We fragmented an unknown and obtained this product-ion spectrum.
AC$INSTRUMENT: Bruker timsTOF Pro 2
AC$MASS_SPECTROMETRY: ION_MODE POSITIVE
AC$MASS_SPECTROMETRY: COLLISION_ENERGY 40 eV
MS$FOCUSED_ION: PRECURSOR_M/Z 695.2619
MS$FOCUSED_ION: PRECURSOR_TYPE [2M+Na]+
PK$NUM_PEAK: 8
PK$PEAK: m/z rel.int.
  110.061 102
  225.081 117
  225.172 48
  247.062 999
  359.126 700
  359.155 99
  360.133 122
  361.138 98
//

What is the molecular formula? C14H20N6O2S
SMILES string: Cc1nnc(NC(=O)CN2CCCC2c2noc(C(C)C)n2)s1
